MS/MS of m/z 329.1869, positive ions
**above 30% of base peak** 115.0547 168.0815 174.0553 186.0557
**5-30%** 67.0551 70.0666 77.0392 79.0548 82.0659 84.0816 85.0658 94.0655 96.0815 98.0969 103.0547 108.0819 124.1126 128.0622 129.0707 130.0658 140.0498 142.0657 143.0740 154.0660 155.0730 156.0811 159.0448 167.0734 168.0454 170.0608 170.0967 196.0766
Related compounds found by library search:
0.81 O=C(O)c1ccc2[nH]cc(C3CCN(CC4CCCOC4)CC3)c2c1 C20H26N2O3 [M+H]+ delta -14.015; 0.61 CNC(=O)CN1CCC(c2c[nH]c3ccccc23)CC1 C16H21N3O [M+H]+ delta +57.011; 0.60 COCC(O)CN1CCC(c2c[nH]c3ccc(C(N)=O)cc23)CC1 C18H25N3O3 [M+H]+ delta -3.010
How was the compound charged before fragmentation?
[M+H]+
Determine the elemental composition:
C19H24N2O3
Give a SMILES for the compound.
O=C(O)c1ccc2[nH]cc(C3CCN(CC4CCCO4)CC3)c2c1
Instrument:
Bruker timsTOF Pro 2
Which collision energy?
60 eV
Collision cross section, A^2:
184.6
